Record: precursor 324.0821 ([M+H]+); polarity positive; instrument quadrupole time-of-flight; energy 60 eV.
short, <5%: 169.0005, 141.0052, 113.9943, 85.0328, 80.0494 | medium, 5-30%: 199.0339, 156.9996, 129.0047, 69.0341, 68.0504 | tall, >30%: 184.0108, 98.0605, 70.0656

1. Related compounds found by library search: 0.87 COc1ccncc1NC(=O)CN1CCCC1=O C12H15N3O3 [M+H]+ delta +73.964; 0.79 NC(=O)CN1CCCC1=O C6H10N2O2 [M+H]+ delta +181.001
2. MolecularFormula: C14H14FN3O3S
3. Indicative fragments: 70.0656 = pyrrolinium (proline/pyrrolidine immonium)
4. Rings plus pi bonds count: 9
5. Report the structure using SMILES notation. COc1cc(F)cc2sc(NC(=O)CN3CCCC3=O)nc12
